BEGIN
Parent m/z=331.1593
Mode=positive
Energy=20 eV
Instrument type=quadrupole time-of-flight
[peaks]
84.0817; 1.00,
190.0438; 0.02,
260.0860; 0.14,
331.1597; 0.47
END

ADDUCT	[M+H]+
FORMULA	C17H22N4OS
FRAGMENTS	260.0860 C13H14N3OS+, 84.0817 C5H10N+
GROUPS	tertiary amine, thioether, benzene ring, pyrrolidine
SMILES	C1COCC1Sc1nnc(CN2CCCC2)n1-c1ccccc1
NAME	3-(oxolan-3-ylsulfanyl)-4-phenyl-5-[(pyrrolidin-1-yl)methyl]-4H-1,2,4-triazole
